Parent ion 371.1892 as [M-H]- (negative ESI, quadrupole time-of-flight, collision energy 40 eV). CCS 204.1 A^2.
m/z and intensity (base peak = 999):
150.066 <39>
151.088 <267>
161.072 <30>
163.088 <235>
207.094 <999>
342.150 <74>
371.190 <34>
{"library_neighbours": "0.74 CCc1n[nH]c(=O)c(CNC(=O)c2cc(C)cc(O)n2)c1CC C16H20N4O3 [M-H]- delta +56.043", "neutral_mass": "372.1962", "candidate_formulas": "C20H25FN4O2 (+0.9 ppm), C23H24N4O (+3.9 ppm), C16H33FO6S (-4.6 ppm), C15H28N6O3S (+5.7 ppm), C22H28O5 (+7.5 ppm); 63 CHNOPSFCl formulas within 10 ppm", "formula": "C20H25FN4O2", "fragments": "342.150 C18H19FN4O2-; 207.094 C11H12FN2O-; 163.088 C9H11N2O-; 151.088 C8H11N2O-; 150.066 C7H8N3O-", "smiles": "c1(CC)c(CC)n[nH]c(=O)c1CNC(=O)c1ccc(N2CCCC2)c(F)c1"}
